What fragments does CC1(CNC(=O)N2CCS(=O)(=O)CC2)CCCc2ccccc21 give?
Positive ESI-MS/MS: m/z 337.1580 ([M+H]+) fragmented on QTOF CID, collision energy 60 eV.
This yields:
# Strong [over 30%]
115.0550 [C9H7+] / 117.0708 [C9H9+] / 136.0436 [C4H10NO2S+]
# Medium [5 to 30%]
78.9854 [CH3O2S+] / 91.0547 [C7H7+] / 107.0172 [C3H7O2S+] / 129.0708 [C10H9+] / 186.0925 [C12H12NO+]
# Weak [up to 5%]
131.0866 [C10H11+]
CCS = 177.6
